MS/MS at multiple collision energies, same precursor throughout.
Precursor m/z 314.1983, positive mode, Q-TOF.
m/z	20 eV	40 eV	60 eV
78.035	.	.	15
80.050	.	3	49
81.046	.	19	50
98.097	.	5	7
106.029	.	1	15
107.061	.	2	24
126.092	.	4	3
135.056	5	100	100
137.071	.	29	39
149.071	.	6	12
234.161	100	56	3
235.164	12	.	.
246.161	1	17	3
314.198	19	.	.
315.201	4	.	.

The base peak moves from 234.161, C13H20N3O+, at the lowest energy to 135.056, C7H7N2O+, at the highest.
Adduct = [M+H]+
Fragments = 246.161 C14H20N3O+, 234.161 C13H20N3O+, 149.071 C8H9N2O+, 137.071 C7H9N2O+, 135.056 C7H7N2O+, 107.061 C6H7N2+, 106.029 C6H4NO+, 81.046 C4H5N2+
Formula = C17H23N5O
Smiles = CC1CCN(C(=O)c2ccc(N(C)Cc3ncc[nH]3)nc2)CC1
